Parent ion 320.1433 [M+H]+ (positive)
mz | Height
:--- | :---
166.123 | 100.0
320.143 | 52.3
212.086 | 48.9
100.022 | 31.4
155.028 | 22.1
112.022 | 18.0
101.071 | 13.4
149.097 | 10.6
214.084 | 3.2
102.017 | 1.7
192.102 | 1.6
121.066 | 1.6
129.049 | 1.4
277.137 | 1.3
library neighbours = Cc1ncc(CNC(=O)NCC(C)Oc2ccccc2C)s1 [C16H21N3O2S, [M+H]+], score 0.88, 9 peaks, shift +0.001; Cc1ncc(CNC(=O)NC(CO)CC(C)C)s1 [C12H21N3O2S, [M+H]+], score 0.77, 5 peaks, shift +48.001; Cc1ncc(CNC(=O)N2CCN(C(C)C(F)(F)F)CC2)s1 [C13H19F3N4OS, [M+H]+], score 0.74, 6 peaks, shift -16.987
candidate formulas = C9H21N9S2 (-0.3 ppm), C16H21N3O2S (+1.8 ppm), C11H21F4N3OS (+5.9 ppm), C18H19F2NO2 (-7.4 ppm), C13H23Cl2N5 (+9.3 ppm); 41 CHNOPSFCl formulas within 10 ppm
formula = C16H21N3O2S
smiles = Cc1cccc(OCC(C)NC(=O)NCc2scnc2C)c1
name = 3-[(4-methyl-1,3-thiazol-5-yl)methyl]-1-[1-(3-methylphenoxy)propan-2-yl]urea
instrument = Bruker timsTOF Pro 2
collision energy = 20 eV
ccs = 171.2
